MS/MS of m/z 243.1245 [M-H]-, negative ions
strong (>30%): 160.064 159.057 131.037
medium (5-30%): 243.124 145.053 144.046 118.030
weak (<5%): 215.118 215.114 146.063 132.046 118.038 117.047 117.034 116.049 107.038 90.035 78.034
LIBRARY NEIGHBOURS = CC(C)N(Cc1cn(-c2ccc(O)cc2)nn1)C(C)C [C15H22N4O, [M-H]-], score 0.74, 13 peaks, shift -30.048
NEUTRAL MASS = 244.1324
FORMULA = C13H16N4O
PRECURSOR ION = C13H15N4O-
FRAGMENTS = 159.057 C9H7N2O-; 107.038 C4H3N4-
SMILES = Oc1ccc(-n2cc(CNCC3CC3)nn2)cc1
NAME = 4-(4-{[(cyclopropylmethyl)amino]methyl}-1H-1,2,3-triazol-1-yl)phenol
INSTRUMENT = Bruker timsTOF Pro 2
COLLISION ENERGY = 20/40/60 eV combined
CCS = 192.6
